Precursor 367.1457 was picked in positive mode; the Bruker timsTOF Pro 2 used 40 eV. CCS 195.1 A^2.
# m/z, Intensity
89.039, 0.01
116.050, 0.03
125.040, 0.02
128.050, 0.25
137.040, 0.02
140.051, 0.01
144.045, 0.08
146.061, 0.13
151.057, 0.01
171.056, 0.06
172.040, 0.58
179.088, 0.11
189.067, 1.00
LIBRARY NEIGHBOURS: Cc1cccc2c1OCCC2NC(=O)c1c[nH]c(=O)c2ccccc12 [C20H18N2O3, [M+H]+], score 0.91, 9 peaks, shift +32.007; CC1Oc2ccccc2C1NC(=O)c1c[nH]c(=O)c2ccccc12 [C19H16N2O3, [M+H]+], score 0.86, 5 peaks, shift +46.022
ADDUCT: [M+H]+
FORMULA: C21H19FN2O3
SMILES: CC1(C)CC(NC(=O)c2c[nH]c(=O)c3ccccc23)c2ccc(F)cc2O1
